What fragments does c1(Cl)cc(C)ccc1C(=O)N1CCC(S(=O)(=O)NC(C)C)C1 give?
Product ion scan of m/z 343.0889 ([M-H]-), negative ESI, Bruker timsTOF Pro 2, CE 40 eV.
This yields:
63.9630: 0.10
64.9709: 0.20
104.0172: 0.02
105.9969: 0.08
121.0204: 0.07
122.0278: 1.00
CCS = 180.3
